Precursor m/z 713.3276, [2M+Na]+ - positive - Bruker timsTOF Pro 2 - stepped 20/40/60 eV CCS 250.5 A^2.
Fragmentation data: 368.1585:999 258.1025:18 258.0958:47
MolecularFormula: C18H23N3O4. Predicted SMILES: c1cc(CC(=O)NCC(=O)NCC)ccc1OCc1c(C)noc1C.
